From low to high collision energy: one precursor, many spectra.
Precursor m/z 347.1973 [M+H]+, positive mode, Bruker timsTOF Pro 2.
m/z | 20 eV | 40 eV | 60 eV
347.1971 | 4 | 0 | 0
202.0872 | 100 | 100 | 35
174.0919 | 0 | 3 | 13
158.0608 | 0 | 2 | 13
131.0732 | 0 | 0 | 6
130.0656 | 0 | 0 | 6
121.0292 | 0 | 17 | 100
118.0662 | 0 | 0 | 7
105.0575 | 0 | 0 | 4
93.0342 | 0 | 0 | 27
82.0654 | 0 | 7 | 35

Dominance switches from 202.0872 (C12H12NO2+) to 121.0292 (C7H5O2+) across the collision energy range.
fragments	202.0872 C12H12NO2+; 174.0919 C11H12NO+; 158.0608 C10H8NO+; 121.0292 C7H5O2+; 93.0342 C6H5O+; 82.0654 C5H8N+
formula	C19H26N2O4
smiles	O=C(OC)C(CC(C)C)NC(=O)c1ccc(N2CCCCC2=O)cc1
